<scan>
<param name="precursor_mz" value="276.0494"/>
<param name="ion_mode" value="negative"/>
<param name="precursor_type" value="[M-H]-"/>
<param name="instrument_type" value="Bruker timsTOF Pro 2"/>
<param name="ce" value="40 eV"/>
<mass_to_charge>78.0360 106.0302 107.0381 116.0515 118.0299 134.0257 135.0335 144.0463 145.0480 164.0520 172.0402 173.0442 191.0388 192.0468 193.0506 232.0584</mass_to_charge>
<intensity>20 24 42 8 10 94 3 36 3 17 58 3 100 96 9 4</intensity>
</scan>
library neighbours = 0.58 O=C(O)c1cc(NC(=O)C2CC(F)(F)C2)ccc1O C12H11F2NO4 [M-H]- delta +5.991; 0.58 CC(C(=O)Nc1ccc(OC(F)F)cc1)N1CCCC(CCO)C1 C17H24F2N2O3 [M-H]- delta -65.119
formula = C11H10F3NO4
fragments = 192.0468 C10H7FNO2-, 191.0388 C10H6FNO2-, 172.0402 C10H6NO2-, 107.0381 C6H5NO-, 106.0302 C6H4NO-
rdbe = 6
smiles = CC(C(=O)Nc1ccc(O)c(C(=O)O)c1)C(F)(F)F
